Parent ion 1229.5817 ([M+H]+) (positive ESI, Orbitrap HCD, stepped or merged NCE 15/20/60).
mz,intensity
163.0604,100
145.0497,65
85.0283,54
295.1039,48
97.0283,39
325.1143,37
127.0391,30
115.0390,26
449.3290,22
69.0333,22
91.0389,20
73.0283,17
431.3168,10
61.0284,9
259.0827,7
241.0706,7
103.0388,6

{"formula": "C56H92O29", "groups": "alcohol; glycoside; steroid-type tetracycle", "name": "Digitonin", "smiles": "CC1CCC2(OC1)OC1C(O)C3C4CCC5CC(OC6OC(CO)C(OC7OC(CO)C(O)C(OC8OCC(O)C(O)C8O)C7OC7OC(CO)C(O)C(OC8OC(CO)C(O)C(O)C8O)C7O)C(O)C6O)C(O)CC5(C)C4CCC3(C)C1C2C", "reported_from": "Digitalis purpurea, Digitalis lanata, Digitalis ferruginea, among others"}
